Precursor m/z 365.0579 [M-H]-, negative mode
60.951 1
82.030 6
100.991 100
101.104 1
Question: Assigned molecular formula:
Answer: C16H16Cl2N4O2
Question: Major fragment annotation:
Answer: 100.991 C3H2ClN2-; 82.030 C4H4NO-
Question: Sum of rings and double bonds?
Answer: 10
Question: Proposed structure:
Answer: O=C(Cn1cc(Cl)cn1)N1CCN(Cc2ccc(Cl)cc2)C(=O)C1
Question: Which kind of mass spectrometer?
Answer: Bruker timsTOF Pro 2
Question: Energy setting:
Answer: 60 eV
Question: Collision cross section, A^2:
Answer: 185.4
